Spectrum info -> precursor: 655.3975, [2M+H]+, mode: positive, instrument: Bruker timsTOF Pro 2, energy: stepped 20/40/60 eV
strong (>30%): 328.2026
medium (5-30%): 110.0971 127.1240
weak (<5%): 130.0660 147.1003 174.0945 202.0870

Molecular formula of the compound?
C19H25N3O2
Which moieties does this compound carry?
amide, tertiary amine, benzene ring, indole, pyrrolidine
What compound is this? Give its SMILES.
CCOc1cccc2[nH]cc(CC(=O)N3CC4CCN(C)C4C3)c12
Name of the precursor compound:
rac-1-[(3aR,6aR)-1-methyl-octahydropyrrolo[3,4-b]pyrrol-5-yl]-2-(4-ethoxy-1H-indol-3-yl)ethan-1-one
